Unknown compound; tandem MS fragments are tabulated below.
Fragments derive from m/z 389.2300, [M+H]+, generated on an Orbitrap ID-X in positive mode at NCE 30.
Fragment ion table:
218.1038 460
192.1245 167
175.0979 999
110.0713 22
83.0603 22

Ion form [M+H]+; neutral M computed as 389.2300 - 1.0073 = 388.2227.
We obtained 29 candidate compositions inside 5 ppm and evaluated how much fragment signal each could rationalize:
C10H30FN10O3P +0.8 ppm, 89%
C19H28N6O3 +1.1 ppm, 100%
C17H30F2N6S +1.7 ppm, 72%
C19H36N2O2S2 +2.3 ppm, 29%
C13H29N10O2P +3.8 ppm, 72%
Taking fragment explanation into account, C19H28N6O3 ranks highest (+1.1 ppm; RDBE 9).
Interpretation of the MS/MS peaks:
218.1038 C10H12N5O+, loss of C9H17NO2
192.1245 C9H14N5+, loss of C10H15NO3
175.0979 C9H11N4+, loss of C10H18N2O3
Annotation: CC1(C)C(C(=O)O)CC1C(C)NC(=O)NC(c1nccn1C)c1nccn1C, C19H28N6O3
